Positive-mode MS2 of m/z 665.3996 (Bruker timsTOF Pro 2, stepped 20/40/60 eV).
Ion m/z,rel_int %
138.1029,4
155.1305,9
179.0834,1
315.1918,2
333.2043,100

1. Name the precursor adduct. [2M+H]+
2. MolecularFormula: C16H24N6O2
3. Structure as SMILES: CC1Cc2c(C(=O)NCc3nnc(C(C)C)n3C)n[nH]c2C(C)O1
